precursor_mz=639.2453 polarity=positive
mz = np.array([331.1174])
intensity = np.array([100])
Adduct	[2M+Na]+
Formula	C17H16N4O2
Instrument	Bruker timsTOF Pro 2
Collision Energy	40 eV
Ccs	230.4
